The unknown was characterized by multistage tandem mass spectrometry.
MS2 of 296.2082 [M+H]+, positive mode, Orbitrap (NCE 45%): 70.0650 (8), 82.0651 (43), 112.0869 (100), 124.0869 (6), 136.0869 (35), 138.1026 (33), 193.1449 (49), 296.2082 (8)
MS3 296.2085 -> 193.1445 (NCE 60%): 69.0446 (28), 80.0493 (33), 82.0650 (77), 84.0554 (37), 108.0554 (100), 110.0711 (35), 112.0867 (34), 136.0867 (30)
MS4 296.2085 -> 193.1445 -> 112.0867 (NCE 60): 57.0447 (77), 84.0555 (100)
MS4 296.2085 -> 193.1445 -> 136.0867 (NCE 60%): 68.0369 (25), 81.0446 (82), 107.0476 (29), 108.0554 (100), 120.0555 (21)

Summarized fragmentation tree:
C14H26N5O2+ -(C4H9NO2)-> C10H17N4+ -(C5H7N)-> C5H10N3+
C14H26N5O2+ -(C4H9NO2)-> C10H17N4+ -(C3H7N)-> C7H10N3+
1. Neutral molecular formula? C14H25N5O2
2. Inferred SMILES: CCn1ccnc1N1CCN(CC(=O)NCCOC)CC1
